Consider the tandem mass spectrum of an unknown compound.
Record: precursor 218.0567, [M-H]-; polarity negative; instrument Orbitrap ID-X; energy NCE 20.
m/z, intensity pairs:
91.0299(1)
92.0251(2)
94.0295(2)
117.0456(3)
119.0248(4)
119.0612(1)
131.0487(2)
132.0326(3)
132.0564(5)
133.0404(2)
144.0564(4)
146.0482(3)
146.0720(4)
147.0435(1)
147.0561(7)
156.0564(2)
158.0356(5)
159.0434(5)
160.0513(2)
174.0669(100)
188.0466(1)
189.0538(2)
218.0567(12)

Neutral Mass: 219.0644
Formula: C10H9N3O3
Groups: carboxylic acid, pyridine, pyrazole
Smiles: Cn1cc(-n2cc(C(=O)O)ccc2=O)cn1
